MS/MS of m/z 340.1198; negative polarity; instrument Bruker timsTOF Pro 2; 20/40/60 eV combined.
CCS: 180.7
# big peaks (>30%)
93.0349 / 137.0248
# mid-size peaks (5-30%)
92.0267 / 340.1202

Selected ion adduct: [M-H]-
Formulas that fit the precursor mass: C12H19N7O3S (+0.2 ppm), C19H19NO5 (+2.2 ppm), C16H23NO5S (-7.7 ppm); 58 CHNOPSFCl formulas within 10 ppm
What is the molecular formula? C19H19NO5
What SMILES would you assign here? O=C(O)c1ccc(OCCNC(=O)C2COc3ccccc3C2)cc1
